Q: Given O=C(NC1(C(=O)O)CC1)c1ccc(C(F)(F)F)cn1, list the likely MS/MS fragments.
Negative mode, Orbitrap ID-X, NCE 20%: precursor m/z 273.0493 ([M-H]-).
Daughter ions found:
(273.0487; 100)|(229.0588; 65)|(201.0639; 11)|(181.0577; 21)|(176.0323; 10)|(160.0374; 21)|(146.0218; 63)|(54.0344; 10)
